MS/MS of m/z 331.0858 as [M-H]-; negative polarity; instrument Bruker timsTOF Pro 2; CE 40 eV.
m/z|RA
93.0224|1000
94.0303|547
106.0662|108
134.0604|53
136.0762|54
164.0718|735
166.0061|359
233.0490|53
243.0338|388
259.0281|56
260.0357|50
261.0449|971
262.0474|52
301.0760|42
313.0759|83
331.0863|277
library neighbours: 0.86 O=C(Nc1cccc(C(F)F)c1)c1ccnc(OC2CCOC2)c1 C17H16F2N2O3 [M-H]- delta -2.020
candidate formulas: C17H17ClN2O3 (+0.9 ppm), C15H21FO3S2 (+4.4 ppm), C23H12N2O (-5.7 ppm); 81 CHNOPSFCl formulas within 10 ppm
formula: C17H17ClN2O3
smiles: Cc1ccc(Cl)cc1NC(=O)c1ccnc(OC2CCOC2)c1
